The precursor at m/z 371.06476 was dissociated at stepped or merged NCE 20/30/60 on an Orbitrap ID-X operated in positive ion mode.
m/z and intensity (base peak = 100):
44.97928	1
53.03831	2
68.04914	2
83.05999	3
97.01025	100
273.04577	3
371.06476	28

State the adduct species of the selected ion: [M+H]+. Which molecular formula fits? C16H19ClN2O2S2. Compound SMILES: C(c1ccsc1)N1CCC(NS(=O)(=O)c2cc(Cl)ccc2C)C1.
